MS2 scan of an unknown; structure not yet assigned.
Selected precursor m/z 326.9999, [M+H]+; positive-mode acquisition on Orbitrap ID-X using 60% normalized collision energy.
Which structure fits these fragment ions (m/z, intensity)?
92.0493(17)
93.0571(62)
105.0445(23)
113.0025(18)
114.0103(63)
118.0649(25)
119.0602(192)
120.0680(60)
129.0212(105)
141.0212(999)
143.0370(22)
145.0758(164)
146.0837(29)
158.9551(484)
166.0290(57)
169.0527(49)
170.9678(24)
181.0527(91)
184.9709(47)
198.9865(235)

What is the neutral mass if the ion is [M+H]+? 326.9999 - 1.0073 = 325.9926 Da.
The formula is C12H12BrClN4 (-2.3 ppm, RDBE 8).
Identify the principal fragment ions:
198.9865 C7H8BrN2+, loss of C5H5ClN2
181.0527 C9H10ClN2+, loss of C3H3BrN2
158.9551 C4H4BrN2+, loss of C8H9ClN2
145.0758 C9H9N2+, loss of C3H4BrClN2
141.0212 C6H6ClN2+, loss of C6H7BrN2
129.0212 C5H6ClN2+, loss of C7H7BrN2
119.0602 C7H7N2+, loss of C5H6BrClN2
We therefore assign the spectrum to c1nn(CC2CN(c3ccncc3Cl)C2)cc1Br, a compound of formula C12H12BrClN4.
